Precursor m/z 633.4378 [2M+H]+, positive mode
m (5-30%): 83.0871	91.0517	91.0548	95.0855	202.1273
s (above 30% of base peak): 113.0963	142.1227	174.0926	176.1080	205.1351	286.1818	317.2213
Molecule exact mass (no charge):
316.2151
Give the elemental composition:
C19H28N2O2
Annotated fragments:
286.1818 C18H24NO2+, 205.1351 C12H17N2O+, 176.1080 C11H14NO+, 142.1227 C8H16NO+, 113.0963 C7H13O+
Connectivity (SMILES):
CC(NCC1CC(=O)N(C)C1c1ccccc1)C1CCOCC1
Instrument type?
Bruker timsTOF Pro 2
Energy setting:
60 eV
Collision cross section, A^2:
255.8
